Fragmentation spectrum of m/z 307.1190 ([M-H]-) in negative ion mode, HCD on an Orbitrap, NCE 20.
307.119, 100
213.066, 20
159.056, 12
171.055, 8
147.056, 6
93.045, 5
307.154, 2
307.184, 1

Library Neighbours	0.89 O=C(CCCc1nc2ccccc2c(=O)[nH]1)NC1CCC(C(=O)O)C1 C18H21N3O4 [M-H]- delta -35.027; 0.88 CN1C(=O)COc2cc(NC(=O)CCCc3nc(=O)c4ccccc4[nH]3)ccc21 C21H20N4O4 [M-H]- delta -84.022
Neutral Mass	308.1273
Formula	C17H16N4O2
Smiles	O=C(CCCc1nc(=O)c2ccccc2[nH]1)Nc1ccncc1
